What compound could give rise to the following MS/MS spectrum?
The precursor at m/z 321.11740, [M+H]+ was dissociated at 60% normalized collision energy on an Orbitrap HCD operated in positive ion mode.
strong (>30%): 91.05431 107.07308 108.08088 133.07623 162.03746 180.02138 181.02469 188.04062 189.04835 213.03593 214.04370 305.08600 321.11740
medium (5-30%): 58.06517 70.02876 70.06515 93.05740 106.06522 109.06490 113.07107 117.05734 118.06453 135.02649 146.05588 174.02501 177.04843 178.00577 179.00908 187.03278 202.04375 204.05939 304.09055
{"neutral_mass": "320.1096", "precursor_ion": "C18H17N4S+", "fragments": "305.08600 C17H13N4S+; 214.04370 C11H8N3S+; 213.03593 C11H7N3S+; 108.08088 C7H10N+; 107.07308 C7H9N+; 106.06522 C7H8N+; 93.05740 C6H7N+; 91.05431 C7H7+", "formula": "C18H16N4S", "groups": "aniline nitrogen; benzene ring; pyridine; thiophene; pyrimidine", "smiles": "c1(C)cccc(Nc2ncnc3c2sc2c(C)cc(C)nc23)c1"}
